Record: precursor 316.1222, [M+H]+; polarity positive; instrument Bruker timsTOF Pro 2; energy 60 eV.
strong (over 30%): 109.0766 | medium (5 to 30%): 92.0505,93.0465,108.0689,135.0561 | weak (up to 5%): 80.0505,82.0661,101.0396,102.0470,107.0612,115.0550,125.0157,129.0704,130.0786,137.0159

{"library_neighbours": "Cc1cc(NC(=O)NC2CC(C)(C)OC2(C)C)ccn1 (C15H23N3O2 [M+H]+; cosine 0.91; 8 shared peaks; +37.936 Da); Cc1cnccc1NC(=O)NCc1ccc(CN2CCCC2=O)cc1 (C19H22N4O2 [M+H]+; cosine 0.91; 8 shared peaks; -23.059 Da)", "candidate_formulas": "C17H18ClN3O (+3.4 ppm), C12H15F6N3 (-6.6 ppm), C13H22N3O2PS (-6.7 ppm), C12H18ClF4N3 (+7.6 ppm); 41 CHNOPSFCl formulas within 10 ppm", "formula": "C17H18ClN3O", "fragments": "137.0159 C8H6Cl+, 135.0561 C7H7N2O+, 109.0766 C6H9N2+, 108.0689 C6H8N2+, 92.0505 C6H6N+", "groups": "urea; benzene ring; pyridine; aryl chloride", "name": "3-[1-(4-chlorophenyl)cyclobutyl]-1-(3-methylpyridin-4-yl)urea", "smiles": "Cc1cnccc1NC(=O)NC1(c2ccc(Cl)cc2)CCC1"}
